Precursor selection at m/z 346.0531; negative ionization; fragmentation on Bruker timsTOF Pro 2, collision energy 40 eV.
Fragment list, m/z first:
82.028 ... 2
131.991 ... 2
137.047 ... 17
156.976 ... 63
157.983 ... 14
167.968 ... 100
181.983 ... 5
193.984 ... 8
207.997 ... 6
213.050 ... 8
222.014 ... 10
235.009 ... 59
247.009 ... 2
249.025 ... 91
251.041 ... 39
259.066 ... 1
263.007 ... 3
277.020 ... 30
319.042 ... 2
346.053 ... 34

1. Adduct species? [M-H]-
2. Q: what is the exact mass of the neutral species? 347.0608
3. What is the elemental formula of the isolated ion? C15H13ClN5OS-
4. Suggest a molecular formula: C15H14ClN5OS
5. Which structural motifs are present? amide; benzene ring; piperidine; thiazole; aryl chloride
6. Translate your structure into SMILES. O=C(c1c[nH]nn1)N1CCC(c2nc3cc(Cl)ccc3s2)CC1
